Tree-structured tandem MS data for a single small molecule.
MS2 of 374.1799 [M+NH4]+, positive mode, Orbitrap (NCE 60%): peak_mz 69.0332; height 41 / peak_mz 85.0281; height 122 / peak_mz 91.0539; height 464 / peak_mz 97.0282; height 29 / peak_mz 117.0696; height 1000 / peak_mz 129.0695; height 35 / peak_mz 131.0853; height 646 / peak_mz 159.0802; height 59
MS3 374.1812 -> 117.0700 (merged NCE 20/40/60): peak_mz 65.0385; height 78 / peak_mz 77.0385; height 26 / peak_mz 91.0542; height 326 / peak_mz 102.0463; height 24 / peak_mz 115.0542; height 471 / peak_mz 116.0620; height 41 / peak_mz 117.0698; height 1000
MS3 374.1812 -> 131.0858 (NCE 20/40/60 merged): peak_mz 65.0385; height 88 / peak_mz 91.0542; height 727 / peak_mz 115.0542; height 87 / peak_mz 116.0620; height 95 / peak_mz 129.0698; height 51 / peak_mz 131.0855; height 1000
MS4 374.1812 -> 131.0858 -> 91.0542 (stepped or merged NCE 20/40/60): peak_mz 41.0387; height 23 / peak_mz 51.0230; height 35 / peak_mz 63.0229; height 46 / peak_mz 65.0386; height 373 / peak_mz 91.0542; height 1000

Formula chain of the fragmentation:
C17H28NO8+ -(C8H19NO8)-> C9H9+
C17H28NO8+ -(C7H17NO8)-> C10H11+ -(C3H4)-> C7H7+
FORMULA	C17H24O8
CLASS	Fatty acyl glycosides
SMILES	O=C(O)CC(CCc1ccccc1)OC1OC(CO)C(O)C(O)C1O
MAIN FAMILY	Lamiaceae
